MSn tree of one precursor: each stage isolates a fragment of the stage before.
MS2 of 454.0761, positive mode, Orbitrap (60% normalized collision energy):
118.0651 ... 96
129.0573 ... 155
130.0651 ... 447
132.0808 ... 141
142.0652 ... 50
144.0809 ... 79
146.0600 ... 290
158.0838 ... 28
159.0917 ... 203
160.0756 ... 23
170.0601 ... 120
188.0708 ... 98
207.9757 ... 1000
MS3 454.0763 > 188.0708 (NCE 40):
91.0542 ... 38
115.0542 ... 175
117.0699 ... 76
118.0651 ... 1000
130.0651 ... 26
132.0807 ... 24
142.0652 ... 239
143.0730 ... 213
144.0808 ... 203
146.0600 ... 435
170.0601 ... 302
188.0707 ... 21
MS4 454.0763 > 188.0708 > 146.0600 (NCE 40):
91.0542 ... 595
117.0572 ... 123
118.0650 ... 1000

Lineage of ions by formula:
C22H21BrN3O3+ -(C11H11BrN2O)-> C11H10NO2+ -(C2H2O)-> C9H8NO+
- What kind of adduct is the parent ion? [M+H]+
- Formula: C22H20BrN3O3
- Likely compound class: Organic acids and derivatives / Carboxylic acids and derivatives
- Enter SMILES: O=C(CCn1ccc2ccc(Br)cc21)NC(Cc1c[nH]c2ccccc12)C(=O)O
